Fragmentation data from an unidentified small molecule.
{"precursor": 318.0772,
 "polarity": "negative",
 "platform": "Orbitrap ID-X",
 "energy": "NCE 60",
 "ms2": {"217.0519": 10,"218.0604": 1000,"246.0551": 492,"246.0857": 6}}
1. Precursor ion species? [M-H]-
2. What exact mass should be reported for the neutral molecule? 319.0845
3. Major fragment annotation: 246.0551 C16H8NO2-, 218.0604 C15H8NO-
4. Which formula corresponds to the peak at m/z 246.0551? C16H8NO2-
5. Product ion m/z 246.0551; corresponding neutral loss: C3H4O2
6. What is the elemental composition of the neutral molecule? C19H13NO4
7. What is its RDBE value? 14
8. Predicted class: Anthracenes
9. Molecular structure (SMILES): c1(C(=O)OCC)c2c3c(cccc3[nH]c1=O)C(=O)c1ccccc1-2
10. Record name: NQDI-1
